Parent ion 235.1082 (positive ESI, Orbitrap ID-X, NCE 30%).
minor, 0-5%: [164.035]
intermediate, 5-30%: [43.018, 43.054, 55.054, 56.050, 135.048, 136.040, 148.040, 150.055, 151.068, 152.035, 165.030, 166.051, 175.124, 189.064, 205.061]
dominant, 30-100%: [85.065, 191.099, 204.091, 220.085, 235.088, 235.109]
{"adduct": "[M+H]+", "formula": "C12H14N2O3", "neutral_losses": "CH3 (a methyl radical) to 220.085", "name": "3-(2,2-dimethylpropyl)-[1,2]oxazolo[5,4-b]pyridine-5-carboxylic acid", "smiles": "CC(C)(C)Cc1noc2ncc(C(=O)O)cc12"}
